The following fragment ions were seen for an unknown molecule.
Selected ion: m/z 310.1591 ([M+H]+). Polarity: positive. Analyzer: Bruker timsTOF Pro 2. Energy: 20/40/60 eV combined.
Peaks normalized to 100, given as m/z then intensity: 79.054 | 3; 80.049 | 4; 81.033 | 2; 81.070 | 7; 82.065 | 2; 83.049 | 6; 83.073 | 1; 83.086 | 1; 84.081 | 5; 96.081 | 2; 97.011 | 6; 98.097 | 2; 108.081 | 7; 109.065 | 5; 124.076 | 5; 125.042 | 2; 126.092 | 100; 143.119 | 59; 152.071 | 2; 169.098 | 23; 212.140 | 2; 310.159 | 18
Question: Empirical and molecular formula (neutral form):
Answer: C15H23N3O2S
Question: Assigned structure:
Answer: CC(Cc1ccsc1)NC(=O)N1CCCC(CC(N)=O)C1
Question: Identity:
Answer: 3-(carbamoylmethyl)-N-[1-(thiophen-3-yl)propan-2-yl]piperidine-1-carboxamide
